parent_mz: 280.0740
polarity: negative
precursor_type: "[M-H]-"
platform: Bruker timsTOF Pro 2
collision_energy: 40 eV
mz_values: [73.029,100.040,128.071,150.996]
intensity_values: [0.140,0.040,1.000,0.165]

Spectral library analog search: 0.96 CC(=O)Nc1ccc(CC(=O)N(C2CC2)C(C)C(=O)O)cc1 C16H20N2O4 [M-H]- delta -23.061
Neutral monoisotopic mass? 281.0819
What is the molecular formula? C14H16ClNO3
Peak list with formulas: 150.996 C8H4ClO-, 128.071 C6H10NO2-, 100.040 C4H6NO2-, 73.029 C3H5O2-
Functional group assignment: carboxylic acid, amide, benzene ring, aryl chloride
Chemical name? 2-[2-(4-chlorophenyl)-N-cyclopropylacetamido]propanoic acid
Elucidated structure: CC(C(=O)O)N(C(=O)Cc1ccc(Cl)cc1)C1CC1
